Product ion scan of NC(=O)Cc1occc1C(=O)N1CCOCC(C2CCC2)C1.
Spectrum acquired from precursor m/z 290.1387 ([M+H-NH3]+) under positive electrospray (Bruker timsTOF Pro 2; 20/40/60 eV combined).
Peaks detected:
[107.0116,2] (C6H3O2+);[109.0286,100] (C6H5O2+);[135.0078,32] (C7H3O3+);[262.1452,24] (C15H20NO3+);[290.1398,48] (C16H20NO4+)
CCS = 163.3
